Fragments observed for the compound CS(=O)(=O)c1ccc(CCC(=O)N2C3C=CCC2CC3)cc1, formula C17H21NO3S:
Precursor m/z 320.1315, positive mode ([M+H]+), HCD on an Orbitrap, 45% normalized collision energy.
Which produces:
67.054 2 C5H7+
77.038 2 C6H5+
91.054 41 C7H7+
93.069 100 C7H9+
95.049 13 C6H7O+
110.096 39 C7H12N+
121.064 4 C8H9O+
133.064 7 C9H9O+
183.047 12 C9H11O2S+
211.042 3 C10H11O3S+
320.132 3 C17H22NO3S+
